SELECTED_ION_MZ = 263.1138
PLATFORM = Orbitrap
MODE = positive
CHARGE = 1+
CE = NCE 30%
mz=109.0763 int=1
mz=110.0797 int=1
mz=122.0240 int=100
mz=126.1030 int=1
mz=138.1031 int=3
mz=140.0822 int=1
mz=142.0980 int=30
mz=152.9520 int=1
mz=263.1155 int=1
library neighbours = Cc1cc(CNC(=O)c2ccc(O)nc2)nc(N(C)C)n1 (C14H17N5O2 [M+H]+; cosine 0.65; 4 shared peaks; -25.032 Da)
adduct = [M+H]+
candidate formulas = C12H14N4O3 (-0.3 ppm), C9H18ClF3N2O (+2.1 ppm), C7H17F3N4OS (-3.8 ppm), C9H15FN4O4 (-4.6 ppm); 10 CHNOPSFCl formulas within 5 ppm
formula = C12H14N4O3
rdbe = 8
smiles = O=C(c1ccc(=O)[nH]c1)N1CCN2C(=O)NCC2C1
